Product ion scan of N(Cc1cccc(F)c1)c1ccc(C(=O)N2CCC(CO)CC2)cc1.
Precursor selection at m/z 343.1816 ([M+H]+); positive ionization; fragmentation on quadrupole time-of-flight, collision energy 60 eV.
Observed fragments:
83.029:6 109.045:100[C7H6F+] 228.083:12[C14H11FNO+]
CCS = 191.0
